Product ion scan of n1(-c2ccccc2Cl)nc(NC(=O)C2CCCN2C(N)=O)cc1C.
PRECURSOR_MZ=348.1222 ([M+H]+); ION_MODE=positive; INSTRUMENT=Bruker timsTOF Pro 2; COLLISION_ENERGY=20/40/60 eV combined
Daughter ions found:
# major (>30%)
208.065 [C10H11ClN3+]; 305.117 [C15H18ClN4O+]
# moderate (5-30%)
348.123 [C16H19ClN5O2+]; 234.044 [C11H9ClN3O+]; 331.096 [C16H16ClN4O2+]; 70.066 [C4H8N+]; 113.071 [C5H9N2O+]
# minor (<5%)
145.077; 167.038; 164.027; 130.066; 131.071; 152.027; 303.101 [C15H16ClN4O+]; 218.049 [C11H9ClN3+]; 287.107 [C15H16ClN4+]
Collision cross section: 181.2
